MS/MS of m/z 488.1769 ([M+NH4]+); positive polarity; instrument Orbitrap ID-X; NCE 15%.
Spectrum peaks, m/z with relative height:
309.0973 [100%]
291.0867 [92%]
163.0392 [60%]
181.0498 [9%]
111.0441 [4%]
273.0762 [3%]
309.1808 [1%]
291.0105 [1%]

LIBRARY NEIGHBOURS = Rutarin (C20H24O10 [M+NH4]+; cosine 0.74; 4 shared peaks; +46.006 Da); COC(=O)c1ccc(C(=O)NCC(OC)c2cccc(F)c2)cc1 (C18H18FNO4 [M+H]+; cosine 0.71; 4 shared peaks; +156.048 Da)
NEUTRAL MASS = 470.1424
FORMULA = C21H26O12
CLASS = Hydroxycinnamic acids and derivatives
SMILES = C1=CC(O)C(OC(=O)C=Cc2ccc(O)c(O)c2)C(O)C1OC1OC(CO)C(O)C(O)C1O
